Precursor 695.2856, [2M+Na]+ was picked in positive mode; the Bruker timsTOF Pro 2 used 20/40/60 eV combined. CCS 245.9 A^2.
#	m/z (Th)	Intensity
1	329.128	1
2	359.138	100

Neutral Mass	336.1485
Formula	C17H21FN2O4
Fragments	359.138 C17H21FN2NaO4+
